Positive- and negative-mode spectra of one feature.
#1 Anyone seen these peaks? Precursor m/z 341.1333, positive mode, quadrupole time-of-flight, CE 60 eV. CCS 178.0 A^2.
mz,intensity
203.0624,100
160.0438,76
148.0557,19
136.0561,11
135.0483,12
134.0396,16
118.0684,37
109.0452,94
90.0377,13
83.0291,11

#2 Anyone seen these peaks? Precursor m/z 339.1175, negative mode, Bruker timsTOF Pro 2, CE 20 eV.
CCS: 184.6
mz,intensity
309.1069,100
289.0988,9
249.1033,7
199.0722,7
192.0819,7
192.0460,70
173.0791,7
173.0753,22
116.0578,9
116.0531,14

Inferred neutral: 340.1260 from 341.1333 as [M+H]+, 340.1248 from 339.1175 as [M-H]-
What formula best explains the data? C16H21FN2O3S. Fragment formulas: from the [M+H]+ precursor, 203.0624 C11H8FN2O+; 148.0557 C9H7FN+; 134.0396 C8H5FN+; 118.0684 C5H12NS+; 109.0452 C7H6F+. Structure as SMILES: c1cc(F)ccc1CC(=O)NC(CO)C(=O)N1CCCSCC1.
